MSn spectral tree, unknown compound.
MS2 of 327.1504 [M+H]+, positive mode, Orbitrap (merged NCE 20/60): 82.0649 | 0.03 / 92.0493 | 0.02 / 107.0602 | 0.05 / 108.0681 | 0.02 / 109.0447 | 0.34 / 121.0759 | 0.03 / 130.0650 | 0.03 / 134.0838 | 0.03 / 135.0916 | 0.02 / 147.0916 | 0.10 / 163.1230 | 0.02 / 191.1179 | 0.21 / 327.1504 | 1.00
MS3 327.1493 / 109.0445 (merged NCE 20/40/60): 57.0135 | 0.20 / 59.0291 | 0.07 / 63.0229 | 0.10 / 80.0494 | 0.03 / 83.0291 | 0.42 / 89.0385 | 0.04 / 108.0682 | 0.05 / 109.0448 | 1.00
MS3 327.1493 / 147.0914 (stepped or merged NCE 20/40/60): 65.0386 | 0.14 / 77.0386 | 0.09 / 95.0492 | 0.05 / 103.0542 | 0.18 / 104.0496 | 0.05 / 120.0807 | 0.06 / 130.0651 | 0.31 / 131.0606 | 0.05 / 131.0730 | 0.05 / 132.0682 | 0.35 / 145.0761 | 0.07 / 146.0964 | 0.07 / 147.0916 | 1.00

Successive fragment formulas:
C19H20FN2O2+, minus C12H14N2O2 gives C7H6F+
C19H20FN2O2+, minus C10H9FO2 gives C9H11N2+
{"formula": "C19H19FN2O2", "smiles": "O=C(Cc1ccc(F)cc1)Nc1ccc(N2CCCCC2=O)cc1", "name": "2-(4-fluorophenyl)-N-[4-(2-oxopiperidin-1-yl)phenyl]acetamide"}
